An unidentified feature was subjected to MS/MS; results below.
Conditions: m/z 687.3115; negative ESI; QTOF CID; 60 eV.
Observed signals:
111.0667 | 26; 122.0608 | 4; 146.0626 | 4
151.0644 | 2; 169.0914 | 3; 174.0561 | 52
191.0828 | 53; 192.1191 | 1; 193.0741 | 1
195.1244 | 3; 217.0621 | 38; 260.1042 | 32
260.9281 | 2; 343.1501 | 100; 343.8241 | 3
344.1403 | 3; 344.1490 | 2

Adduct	[2M-H]-
Formula	C16H20N6O3
Name	3-[1-(4-methyl-4H-1,2,4-triazol-3-yl)ethyl]-1-[1-(3-oxo-3,4-dihydro-2H-1,4-benzoxazin-6-yl)ethyl]urea
Smiles	CC(NC(=O)NC(C)c1ccc2c(c1)NC(=O)CO2)c1nncn1C
